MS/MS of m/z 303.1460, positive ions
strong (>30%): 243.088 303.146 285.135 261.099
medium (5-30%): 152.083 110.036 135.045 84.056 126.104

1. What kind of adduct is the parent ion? [M+H]+
2. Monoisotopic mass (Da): 302.1379
3. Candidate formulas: C7H20ClFN8O2 (+1.8 ppm), C13H23N2O4P (-2.7 ppm), C15H18N4O3 (+2.8 ppm), C10H19ClN8O (+5.6 ppm), C15H18F4N2 (-6.2 ppm); 31 CHNOPSFCl formulas within 10 ppm
4. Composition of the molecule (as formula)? C15H18N4O3
5. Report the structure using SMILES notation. CC(C)n1cc(NC(=O)NCc2cccc(C(=O)O)c2)cn1
6. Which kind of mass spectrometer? Bruker timsTOF Pro 2
7. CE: 20 eV
8. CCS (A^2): 176.3
